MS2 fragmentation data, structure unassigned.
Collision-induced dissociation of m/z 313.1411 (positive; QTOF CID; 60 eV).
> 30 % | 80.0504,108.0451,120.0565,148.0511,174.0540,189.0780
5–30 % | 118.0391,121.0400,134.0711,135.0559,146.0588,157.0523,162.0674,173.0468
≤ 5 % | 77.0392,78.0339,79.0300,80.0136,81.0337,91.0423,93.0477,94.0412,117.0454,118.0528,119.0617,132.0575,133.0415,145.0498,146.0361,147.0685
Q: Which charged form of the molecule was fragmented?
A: [M+H]+
Q: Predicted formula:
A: C15H16N6O2
Q: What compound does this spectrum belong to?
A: N-[(6-hydroxypyridin-3-yl)methyl]-1,1'-dimethyl-1H,1'H-[3,4'-bipyrazole]-4-carboxamide
Q: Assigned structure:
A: N(Cc1ccc(O)nc1)C(=O)c1cn(C)nc1-c1cnn(C)c1
